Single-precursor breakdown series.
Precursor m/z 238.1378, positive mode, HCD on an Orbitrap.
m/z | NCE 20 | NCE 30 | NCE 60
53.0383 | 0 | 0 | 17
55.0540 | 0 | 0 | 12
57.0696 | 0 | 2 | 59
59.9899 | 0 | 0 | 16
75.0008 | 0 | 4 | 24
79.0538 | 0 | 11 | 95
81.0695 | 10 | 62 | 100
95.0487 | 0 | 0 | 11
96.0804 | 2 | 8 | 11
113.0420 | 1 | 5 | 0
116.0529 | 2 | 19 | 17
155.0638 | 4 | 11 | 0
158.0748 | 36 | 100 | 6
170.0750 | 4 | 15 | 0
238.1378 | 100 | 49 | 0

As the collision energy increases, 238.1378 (C12H20N3S+) gives way to 81.0695 (C6H9+) as the dominant ion.
Precursor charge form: [M+H-H2O]+. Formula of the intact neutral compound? C12H21N3OS. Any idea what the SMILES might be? c1(NCC2(O)CCCC2)nc(C(C)(C)C)ns1.
